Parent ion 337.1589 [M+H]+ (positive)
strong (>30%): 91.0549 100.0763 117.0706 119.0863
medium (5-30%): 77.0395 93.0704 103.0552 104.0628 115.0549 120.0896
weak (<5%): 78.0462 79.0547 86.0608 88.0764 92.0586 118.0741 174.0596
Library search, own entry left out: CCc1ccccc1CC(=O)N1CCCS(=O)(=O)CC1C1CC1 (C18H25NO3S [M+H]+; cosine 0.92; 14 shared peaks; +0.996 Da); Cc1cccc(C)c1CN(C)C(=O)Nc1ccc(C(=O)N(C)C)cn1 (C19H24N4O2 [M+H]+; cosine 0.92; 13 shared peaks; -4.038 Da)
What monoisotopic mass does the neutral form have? 336.1508
Formula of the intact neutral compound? C17H24N2O3S
Proposed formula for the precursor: C17H25N2O3S+
Product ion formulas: 119.0863 C9H11+; 117.0706 C9H9+; 103.0552 C8H7+; 100.0763 C5H10NO+; 91.0549 C7H7+
Structure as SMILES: Cc1ccc(C(C)NC(=O)CSCC(=O)N2CCOCC2)cc1
Which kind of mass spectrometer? Bruker timsTOF Pro 2
CE: 60 eV
Collision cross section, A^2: 184.7
